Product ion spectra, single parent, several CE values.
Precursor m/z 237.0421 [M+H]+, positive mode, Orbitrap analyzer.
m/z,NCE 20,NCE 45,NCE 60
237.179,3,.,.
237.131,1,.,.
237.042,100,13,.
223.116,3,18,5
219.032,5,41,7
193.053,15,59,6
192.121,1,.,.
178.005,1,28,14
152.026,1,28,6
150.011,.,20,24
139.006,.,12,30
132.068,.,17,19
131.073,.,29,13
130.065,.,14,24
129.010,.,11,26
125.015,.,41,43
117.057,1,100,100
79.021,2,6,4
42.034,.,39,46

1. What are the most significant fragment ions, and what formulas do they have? 219.032 C11H8ClN2O+, 193.053 C10H10ClN2+, 125.015 C7H6Cl+
2. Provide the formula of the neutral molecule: C11H9ClN2O2
3. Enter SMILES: Cc1nn(-c2ccc(Cl)cc2)cc1C(=O)O
